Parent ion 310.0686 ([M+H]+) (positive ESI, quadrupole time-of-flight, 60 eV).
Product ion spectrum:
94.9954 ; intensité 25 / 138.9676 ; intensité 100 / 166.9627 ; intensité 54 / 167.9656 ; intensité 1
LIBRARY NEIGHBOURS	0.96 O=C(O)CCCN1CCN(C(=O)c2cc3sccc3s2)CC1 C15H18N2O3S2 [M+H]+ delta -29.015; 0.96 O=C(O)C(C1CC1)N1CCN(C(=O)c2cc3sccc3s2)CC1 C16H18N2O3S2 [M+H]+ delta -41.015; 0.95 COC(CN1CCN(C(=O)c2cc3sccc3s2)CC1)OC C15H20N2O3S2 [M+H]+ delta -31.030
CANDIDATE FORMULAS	C13H15N3O2S2 (+2.4 ppm), C12H20ClNO2S2 (-3.5 ppm), C10H13F2N3O4S (+6.0 ppm), C6H18ClFN5O2PS (+7.1 ppm), C11H6F3N7O (+8.8 ppm); 65 CHNOPSFCl formulas within 10 ppm
FORMULA	C13H15N3O2S2
PRECURSOR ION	C13H16N3O2S2+
FRAGMENTS	166.9627 C7H3OS2+, 138.9676 C6H3S2+
SMILES	O=C(c1cc2sccc2s1)N1CCN(C(=O)NC)CC1
